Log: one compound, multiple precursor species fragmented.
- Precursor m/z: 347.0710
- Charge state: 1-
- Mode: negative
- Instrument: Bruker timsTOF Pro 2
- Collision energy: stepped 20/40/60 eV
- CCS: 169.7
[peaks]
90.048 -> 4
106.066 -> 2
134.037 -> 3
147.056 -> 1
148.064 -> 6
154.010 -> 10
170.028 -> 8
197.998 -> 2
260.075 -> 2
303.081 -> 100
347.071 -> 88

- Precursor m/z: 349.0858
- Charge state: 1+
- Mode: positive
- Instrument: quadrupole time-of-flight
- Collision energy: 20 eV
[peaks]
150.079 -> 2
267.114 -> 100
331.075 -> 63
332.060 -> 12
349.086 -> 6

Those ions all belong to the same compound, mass 348.0783 from 347.0710 as [M-H]-, 348.0785 from 349.0858 as [M+H]+.
Question: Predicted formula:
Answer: C16H16N2O5S
Question: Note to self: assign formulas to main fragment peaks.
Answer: from the [M-H]- precursor, 303.081 C15H15N2O3S-; 170.028 C7H8NO2S-; 154.010 C7H6O2S-; 148.064 C8H8N2O-; 90.048 C7H6-
Question: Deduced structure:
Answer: Cc1cc(S(=O)(=O)N(C)c2ccc(C(N)=O)cc2)ccc1C(=O)O
